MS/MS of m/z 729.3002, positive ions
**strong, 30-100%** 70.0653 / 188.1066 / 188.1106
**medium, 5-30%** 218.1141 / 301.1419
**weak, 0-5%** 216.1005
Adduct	[2M+H]+
Formula	C18H24N2O4S
Fragments	188.1106 C9H18NOS+; 188.1066 C12H14NO+; 70.0653 C4H8N+
Smiles	CN(C(=O)C1CCCN1C(=O)Cc1ccccc1)C1CCS(=O)(=O)C1
Instrument	Bruker timsTOF Pro 2
Collision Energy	60 eV
